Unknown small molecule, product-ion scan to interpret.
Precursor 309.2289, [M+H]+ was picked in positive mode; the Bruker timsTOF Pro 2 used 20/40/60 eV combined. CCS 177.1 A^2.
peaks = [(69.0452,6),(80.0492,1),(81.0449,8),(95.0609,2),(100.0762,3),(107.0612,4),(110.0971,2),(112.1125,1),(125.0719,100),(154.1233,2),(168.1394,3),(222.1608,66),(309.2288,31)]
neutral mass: 308.2212
precursor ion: C16H29N4O2+
fragments: 222.1608 C12H20N3O+, 125.0719 C6H9N2O+, 81.0449 C4H5N2+
neutral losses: C4H9NO (morpholine) to 222.1608
diagnostic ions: 100.0762 = methylene-morpholinium
formula: C16H28N4O2
rdbe: 5
groups: alcohol, tertiary amine, piperidine, morpholine, pyrazole
smiles: OC(CN1CCC(CN2CCOCC2)CC1)Cn1cccn1
